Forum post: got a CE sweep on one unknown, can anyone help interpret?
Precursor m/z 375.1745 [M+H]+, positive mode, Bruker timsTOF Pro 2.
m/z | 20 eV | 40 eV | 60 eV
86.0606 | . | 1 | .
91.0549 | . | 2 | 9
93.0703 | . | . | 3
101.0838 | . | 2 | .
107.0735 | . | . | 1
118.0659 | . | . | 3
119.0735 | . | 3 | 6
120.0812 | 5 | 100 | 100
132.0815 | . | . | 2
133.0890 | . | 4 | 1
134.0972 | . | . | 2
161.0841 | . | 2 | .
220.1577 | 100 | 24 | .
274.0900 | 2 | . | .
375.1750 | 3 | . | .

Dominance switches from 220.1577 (C13H20N2O+) to 120.0812 (C8H10N+) across the collision energy range.
{"fragments": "220.1577 C13H20N2O+; 120.0812 C8H10N+", "formula": "C20H26N2O3S", "smiles": "CCCNC(=O)CCN(c1ccc(C)cc1)S(=O)(=O)c1ccc(C)cc1"}
